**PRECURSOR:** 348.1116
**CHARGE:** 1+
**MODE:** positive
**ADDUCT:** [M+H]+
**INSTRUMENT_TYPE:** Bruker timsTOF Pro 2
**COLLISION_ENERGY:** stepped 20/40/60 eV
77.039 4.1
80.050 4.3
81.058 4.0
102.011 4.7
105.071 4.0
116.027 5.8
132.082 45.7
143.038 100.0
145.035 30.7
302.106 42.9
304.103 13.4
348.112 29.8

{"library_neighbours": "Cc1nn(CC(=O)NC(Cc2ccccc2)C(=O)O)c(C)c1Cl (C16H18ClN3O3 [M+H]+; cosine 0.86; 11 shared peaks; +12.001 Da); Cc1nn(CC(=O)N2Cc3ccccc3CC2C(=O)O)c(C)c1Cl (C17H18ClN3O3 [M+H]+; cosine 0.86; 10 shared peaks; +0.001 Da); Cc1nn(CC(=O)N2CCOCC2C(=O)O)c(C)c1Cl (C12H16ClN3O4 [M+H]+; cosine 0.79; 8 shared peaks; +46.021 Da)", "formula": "C17H18ClN3O3", "precursor_ion": "C17H19ClN3O3+", "smiles": "Cc1nn(CC(=O)N2CCc3ccccc3C2C(=O)O)c(C)c1Cl"}
